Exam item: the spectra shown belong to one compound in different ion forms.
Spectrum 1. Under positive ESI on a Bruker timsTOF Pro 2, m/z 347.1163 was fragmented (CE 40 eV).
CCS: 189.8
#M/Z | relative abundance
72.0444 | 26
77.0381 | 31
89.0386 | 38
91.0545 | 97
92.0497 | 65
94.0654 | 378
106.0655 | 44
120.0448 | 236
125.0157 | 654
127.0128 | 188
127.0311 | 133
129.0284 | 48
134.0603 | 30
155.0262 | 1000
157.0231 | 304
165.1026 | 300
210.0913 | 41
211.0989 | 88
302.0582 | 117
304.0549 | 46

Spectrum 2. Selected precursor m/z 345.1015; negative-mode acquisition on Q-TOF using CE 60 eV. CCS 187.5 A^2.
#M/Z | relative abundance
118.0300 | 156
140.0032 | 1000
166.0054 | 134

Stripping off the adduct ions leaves 346.1090 from 347.1163 as [M+H]+, 346.1088 from 345.1015 as [M-H]-.
1. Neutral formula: C18H19ClN2O3
2. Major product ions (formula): from the [M-H]- precursor, 166.0054 C8H5ClNO-; 140.0032 C7H5ClO-; 118.0300 C7H4NO-
3. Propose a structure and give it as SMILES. CCNC(=O)c1cccc(NC(=O)Cc2cc(Cl)ccc2OC)c1
